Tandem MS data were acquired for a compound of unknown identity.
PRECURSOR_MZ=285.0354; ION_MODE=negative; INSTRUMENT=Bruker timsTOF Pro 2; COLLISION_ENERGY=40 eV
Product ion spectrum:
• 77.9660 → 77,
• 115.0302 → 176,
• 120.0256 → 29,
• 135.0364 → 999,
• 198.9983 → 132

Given [M-H]-, one obtains M = 285.0354 + 1.0073 = 286.0427 Da.
Mass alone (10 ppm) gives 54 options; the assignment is C11H11FN2O4S, error +1.1 ppm, RDBE 7.
Breaking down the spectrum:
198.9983 C7H4FN2O2S-, loss of C4H6O2
77.9660 NO2S-, loss of C11H10FNO2
The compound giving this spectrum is (3R)-3-(2-cyano-3-fluorobenzenesulfonamido)butanoic acid, C11H11FN2O4S, SMILES CC(CC(=O)O)NS(=O)(=O)c1cccc(F)c1C#N.
